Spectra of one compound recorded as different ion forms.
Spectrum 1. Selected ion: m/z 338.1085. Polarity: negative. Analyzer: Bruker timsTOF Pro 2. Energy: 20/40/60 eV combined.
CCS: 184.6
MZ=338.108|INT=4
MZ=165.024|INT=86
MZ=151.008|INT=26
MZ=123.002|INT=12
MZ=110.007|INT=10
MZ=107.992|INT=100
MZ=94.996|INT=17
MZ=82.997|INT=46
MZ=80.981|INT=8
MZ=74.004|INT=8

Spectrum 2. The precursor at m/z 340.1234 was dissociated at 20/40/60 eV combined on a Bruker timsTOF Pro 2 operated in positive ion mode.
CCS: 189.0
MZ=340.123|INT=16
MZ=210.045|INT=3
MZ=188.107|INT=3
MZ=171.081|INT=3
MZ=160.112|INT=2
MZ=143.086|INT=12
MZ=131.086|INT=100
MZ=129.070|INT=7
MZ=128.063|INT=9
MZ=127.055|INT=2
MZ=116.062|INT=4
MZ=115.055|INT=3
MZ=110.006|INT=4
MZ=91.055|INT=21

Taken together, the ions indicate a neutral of 339.1158 from 338.1085 as [M-H]-; 339.1161 from 340.1234 as [M+H]+.
Formula: C17H17N5OS
Fragments: from the [M-H]- precursor, 165.024 C6H5N4S-, 151.008 C5H3N4S-, 82.997 C4H3S-, 80.981 C4HS-
Smiles: O=C(Cn1nnc(-c2cccs2)n1)NC1CCCc2ccccc21
